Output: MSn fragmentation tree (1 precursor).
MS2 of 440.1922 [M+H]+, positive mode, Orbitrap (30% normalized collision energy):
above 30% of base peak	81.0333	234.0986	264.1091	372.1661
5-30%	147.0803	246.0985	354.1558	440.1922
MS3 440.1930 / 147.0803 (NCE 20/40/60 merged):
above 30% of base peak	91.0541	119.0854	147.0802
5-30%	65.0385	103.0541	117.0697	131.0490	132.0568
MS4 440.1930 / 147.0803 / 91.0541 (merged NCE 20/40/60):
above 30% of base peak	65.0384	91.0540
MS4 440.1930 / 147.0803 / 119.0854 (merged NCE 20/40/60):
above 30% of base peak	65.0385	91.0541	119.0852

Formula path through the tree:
C22H26N5O5+, minus C12H15N5O4 gives C10H11O+, minus C3H4O gives C7H7+
C22H26N5O5+, minus C12H15N5O4 gives C10H11O+, minus CO gives C9H11+
Which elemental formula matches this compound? C22H25N5O5. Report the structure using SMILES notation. Cc1ccccc1OCC(O)Cn1c(NCc2ccco2)nc2c1c(=O)n(C)c(=O)n2C.
